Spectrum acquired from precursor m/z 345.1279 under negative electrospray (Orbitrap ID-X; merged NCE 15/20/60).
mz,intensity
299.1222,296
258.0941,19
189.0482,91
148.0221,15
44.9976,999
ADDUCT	[M+HCOO]-
NEUTRAL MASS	300.1296
FORMULA	C17H20N2OS
RDBE	9
SMILES	Cc1nc(-c2cccc(NC(=O)C3CCCCC3)c2)cs1
